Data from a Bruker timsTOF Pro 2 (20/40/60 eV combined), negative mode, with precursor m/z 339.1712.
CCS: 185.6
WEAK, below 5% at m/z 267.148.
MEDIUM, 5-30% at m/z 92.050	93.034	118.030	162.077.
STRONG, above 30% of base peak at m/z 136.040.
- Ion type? [M-H]-
- Proposed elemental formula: C20H24N2O3
- In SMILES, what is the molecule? c1(C(N)=O)ccc(OC(C)C(=O)NC(C)CCc2ccccc2)cc1
